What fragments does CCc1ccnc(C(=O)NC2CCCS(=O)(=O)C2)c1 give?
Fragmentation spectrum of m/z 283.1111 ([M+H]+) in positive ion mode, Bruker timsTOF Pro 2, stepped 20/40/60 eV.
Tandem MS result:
Peak m/z	RA
77.039	14
79.055	13
106.066	73
133.032	8
133.077	14
134.061	12
283.112	100
